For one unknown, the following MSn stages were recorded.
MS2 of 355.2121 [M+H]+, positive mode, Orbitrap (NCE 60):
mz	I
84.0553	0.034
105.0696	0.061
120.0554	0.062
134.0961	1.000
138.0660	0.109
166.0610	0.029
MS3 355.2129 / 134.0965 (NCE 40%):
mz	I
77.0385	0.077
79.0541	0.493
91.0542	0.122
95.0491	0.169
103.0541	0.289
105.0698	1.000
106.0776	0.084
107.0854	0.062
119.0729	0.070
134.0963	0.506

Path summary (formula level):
C20H27N4O2+, minus C11H15N3O2 gives C9H12N+
Elemental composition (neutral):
C20H26N4O2
Give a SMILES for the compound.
Cc1cccc(N2CC(C(=O)Nc3ccnn3C(C)(C)C)CC2=O)c1C
